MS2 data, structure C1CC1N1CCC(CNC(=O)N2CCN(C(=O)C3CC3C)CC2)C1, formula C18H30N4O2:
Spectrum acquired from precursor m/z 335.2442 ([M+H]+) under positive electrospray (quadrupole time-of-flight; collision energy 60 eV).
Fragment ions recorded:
68.050 : 3 "C4H6N+"; 80.050 : 23 "C5H6N+"; 82.065 : 51 "C5H8N+"; 83.049 : 21 "C5H7O+"; 87.092 : 9 "C4H11N2+"; 94.065 : 4 "C6H8N+"; 96.081 : 7 "C6H10N+"; 113.071 : 3 "C5H9N2O+"; 122.097 : 56 "C8H12N+"; 124.112 : 21 "C8H14N+"; 125.072 : 99 "C6H9N2O+"; 167.119 : 100 "C9H15N2O+"
